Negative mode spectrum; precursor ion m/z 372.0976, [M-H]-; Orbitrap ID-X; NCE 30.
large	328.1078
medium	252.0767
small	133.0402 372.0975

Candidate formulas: C15H26Cl2FNO2S (+0.9 ppm), C17H11N9O2 (+3.5 ppm), C21H15N3O4 (-3.7 ppm); 60 CHNOPSFCl formulas within 5 ppm. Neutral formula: C21H15N3O4. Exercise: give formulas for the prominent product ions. 328.1078 C20H14N3O2-; 252.0767 C14H10N3O2-. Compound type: Organoheterocyclic compounds > Azoles > Triazoles. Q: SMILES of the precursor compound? O=C(O)c1ccc(-n2nc(-c3ccccc3O)nc2-c2ccccc2O)cc1. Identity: Deferasirox.
